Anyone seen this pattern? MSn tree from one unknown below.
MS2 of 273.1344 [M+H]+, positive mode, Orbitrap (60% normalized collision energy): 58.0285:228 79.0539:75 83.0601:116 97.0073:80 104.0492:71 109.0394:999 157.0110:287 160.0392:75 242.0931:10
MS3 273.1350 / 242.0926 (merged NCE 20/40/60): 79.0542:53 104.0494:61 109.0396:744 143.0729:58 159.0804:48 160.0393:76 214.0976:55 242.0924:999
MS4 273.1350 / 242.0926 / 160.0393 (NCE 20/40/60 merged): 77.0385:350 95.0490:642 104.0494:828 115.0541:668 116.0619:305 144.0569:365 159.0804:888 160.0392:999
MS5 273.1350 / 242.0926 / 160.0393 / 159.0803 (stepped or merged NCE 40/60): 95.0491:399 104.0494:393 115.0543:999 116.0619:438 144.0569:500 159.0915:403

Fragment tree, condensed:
C14H17N4O2+, minus CH5N gives C13H12N3O2+, minus C4H6N2 gives C9H6NO2+
formula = C14H16N4O2
smiles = CNC(=O)c1ccc(C)c(NC(=O)c2ccnn2C)c1
